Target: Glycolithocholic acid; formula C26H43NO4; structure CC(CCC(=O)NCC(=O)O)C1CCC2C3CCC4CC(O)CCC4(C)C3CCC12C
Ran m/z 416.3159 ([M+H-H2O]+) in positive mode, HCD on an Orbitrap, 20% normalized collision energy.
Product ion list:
s above 30% of base peak: 76.039 323.273 341.283 416.316 | m 5-30%: 85.064 119.085
